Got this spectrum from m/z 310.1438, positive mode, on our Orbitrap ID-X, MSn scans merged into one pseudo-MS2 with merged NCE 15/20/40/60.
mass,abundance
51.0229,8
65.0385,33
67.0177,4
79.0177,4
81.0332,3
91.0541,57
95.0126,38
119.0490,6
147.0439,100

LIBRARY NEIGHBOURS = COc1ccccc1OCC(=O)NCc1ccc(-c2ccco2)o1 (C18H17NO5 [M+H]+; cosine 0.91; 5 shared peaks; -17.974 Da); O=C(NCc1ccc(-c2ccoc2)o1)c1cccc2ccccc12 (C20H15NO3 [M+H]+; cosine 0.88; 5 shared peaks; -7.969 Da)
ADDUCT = [M+H]+
FORMULA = C19H19NO3
DIAGNOSTIC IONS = 91.0541 = benzyl/tropylium
SMILES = CCC(C(=O)NCc1ccc(-c2ccoc2)o1)c1ccccc1
